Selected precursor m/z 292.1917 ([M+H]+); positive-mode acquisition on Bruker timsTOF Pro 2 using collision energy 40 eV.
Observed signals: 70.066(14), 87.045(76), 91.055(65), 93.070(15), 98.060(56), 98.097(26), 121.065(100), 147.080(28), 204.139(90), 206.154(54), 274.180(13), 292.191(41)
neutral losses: C4H8O2 (C4H8O2) to 204.139
formula: C17H25NO3
smiles: COc1ccccc1CC1CCN(CCCC(=O)O)CC1
